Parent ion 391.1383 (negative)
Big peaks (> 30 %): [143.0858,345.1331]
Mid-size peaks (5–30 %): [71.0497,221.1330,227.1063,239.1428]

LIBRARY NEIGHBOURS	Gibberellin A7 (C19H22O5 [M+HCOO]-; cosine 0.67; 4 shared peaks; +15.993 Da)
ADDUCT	[M+HCOO]-
NEUTRAL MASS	346.1416
FORMULA	C19H22O6
FRAGMENTS	345.1331 C19H21O6-; 227.1063 C15H15O2-; 221.1330 C17H17-; 143.0858 C11H11-; 71.0497 C4H7O-
NEUTRAL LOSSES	CH2O2 (formic acid from the adduct) to 345.1331
NP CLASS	Terpenoids / Diterpenoids / Gibberellins
GROUPS	carboxylic acid, lactone, alcohol
SMILES	C=C1CC23CC1(O)CCC2C12C=CC(O)C(C)(C(=O)O1)C2C3C(=O)O
NAME	Gibberellins
INSTRUMENT	Orbitrap ID-X
COLLISION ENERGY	stepped or merged NCE 15/20/60
